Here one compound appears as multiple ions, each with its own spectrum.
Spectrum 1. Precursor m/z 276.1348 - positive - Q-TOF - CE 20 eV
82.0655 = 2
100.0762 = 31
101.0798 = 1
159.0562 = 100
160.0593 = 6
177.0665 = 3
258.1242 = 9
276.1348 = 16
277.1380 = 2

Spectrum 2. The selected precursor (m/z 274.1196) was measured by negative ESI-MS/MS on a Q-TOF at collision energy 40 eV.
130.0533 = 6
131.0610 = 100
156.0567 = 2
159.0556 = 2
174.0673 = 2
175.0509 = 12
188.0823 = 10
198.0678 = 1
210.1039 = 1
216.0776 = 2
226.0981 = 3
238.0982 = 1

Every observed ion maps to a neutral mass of 275.1275 from 276.1348 as [M+H]+; 275.1269 from 274.1196 as [M-H]-.
1. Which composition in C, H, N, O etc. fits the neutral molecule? C14H17N3O3
2. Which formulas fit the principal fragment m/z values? from the [M+H]+ precursor, 258.1242 C14H16N3O2+; 159.0562 C9H7N2O+; 100.0762 C5H10NO+
3. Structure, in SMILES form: Cc1cc(C(=O)N2CC(O)CC2CO)c2n[nH]cc2c1
4. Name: (3R,5S)-5-(hydroxymethyl)-1-(5-methyl-2H-indazole-7-carbonyl)pyrrolidin-3-ol
